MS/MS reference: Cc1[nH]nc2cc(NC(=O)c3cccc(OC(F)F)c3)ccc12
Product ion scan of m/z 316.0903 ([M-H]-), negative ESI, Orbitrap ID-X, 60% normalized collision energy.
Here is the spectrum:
mz,intensity
172.0510,999
81.0454,191
75.0235,95
41.9981,73
121.0292,61
